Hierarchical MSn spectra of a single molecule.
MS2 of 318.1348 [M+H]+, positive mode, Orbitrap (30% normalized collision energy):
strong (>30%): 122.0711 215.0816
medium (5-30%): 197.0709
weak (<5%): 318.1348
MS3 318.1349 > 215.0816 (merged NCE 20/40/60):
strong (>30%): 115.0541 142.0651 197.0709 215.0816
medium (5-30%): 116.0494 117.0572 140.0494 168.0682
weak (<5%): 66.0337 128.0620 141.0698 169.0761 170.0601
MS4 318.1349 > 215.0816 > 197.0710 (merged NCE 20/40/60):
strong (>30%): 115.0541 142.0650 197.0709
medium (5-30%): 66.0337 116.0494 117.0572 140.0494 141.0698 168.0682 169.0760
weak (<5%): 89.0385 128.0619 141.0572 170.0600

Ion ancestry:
C18H16N5O+ -(C8H7)-> C10H9N5O+ -(H2O)-> C10H7N5+
1. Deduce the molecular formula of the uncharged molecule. C18H15N5O
2. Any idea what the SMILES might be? O=C(NN=Cc1cccnc1)c1[nH]nc2c1CCc1ccccc1-2
